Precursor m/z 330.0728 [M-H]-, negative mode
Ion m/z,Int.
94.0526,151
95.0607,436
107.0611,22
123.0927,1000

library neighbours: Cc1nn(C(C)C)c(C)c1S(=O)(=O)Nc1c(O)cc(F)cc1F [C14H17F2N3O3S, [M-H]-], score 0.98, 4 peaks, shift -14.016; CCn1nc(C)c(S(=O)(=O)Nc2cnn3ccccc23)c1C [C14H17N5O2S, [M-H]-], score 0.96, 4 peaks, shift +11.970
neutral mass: 331.0802
formula: C13H15F2N3O3S
fragments: 123.0927 C7H11N2-; 95.0607 C5H7N2-
smiles: c1c(F)cc(F)c(O)c1NS(=O)(=O)c1c(C)nn(CC)c1C
name: N-(3,5-difluoro-2-hydroxyphenyl)-1-ethyl-3,5-dimethyl-1H-pyrazole-4-sulfonamide
instrument: Bruker timsTOF Pro 2
collision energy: 60 eV
ccs: 178.5
